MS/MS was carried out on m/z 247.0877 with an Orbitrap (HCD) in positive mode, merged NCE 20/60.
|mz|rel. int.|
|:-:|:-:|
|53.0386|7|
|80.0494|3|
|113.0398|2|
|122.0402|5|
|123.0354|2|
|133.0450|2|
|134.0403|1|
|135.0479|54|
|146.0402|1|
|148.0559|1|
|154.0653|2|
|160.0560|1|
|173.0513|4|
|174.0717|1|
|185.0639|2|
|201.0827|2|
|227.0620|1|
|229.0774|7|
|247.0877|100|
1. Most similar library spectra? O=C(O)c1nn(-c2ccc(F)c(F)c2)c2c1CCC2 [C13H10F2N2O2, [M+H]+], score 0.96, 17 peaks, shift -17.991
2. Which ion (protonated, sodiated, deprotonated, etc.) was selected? [M+H]+
3. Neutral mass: 246.0805
4. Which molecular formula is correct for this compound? C13H11FN2O2
5. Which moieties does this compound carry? carboxylic acid, benzene ring, pyrazole, aryl fluoride
6. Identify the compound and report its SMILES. O=C(O)c1nn(-c2ccccc2F)c2c1CCC2
